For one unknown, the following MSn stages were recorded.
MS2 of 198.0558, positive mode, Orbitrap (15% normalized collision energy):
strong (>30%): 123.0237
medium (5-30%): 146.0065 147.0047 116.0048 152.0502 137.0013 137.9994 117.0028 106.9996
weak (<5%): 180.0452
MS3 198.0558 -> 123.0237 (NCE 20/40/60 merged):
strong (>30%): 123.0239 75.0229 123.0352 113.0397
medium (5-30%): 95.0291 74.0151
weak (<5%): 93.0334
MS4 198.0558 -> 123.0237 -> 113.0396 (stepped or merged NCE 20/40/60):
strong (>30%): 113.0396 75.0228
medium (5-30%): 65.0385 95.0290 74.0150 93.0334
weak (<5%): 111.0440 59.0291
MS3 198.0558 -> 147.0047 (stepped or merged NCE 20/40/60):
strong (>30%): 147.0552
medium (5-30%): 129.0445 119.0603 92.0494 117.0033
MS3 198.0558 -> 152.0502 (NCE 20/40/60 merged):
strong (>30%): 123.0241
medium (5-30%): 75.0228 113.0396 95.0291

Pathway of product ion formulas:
C9H9FNO3+ -(C2H5NO2)-> C7H4FO+
C9H9FNO3+ -(CH2O2)-> C8H7FNO+
Ion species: [M+H]+
So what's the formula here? C9H8FNO3
Please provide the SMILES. O=C(O)CNC(=O)c1ccccc1F
